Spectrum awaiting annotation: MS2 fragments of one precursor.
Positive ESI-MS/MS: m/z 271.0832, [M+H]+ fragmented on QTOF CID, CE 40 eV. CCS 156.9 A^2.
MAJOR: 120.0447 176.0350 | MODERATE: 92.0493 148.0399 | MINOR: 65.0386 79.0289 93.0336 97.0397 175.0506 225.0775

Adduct [M+H]+ -> M = 271.0832 - 1.0073 = 270.0759 Da
The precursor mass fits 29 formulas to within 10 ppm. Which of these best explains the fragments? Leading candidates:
C10H11FN4O4 -1.9 ppm, 100%
C13H10N4O3 +2.3 ppm, 100%
C11H15N2O4P -3.8 ppm, 100%
Candidate C13H10N4O3 preferred (+2.3 ppm, RDBE 11); candidates such as C10H11FN4O4 achieve the same coverage only with more heteroatom kinds.
With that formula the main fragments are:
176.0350 C9H6NO3+, loss of C4H5N3
148.0399 C8H6NO2+, loss of C5H5N3O
120.0447 C7H6NO+, loss of C6H5N3O2
92.0493 C6H6N+, loss of C7H5N3O3
79.0289 C4H3N2+, loss of C9H8N2O3
Compound: 3-methyl-2-oxo-N-(pyrazin-2-yl)-2,3-dihydro-1,3-benzoxazole-7-carboxamide. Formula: C13H10N4O3. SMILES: c1(=O)oc2c(C(=O)Nc3cnccn3)cccc2n1C.
